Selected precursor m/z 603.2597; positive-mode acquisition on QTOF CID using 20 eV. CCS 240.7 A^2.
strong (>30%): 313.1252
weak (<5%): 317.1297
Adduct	[2M+Na]+
Neutral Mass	290.1354
Formula	C12H17F3N4O
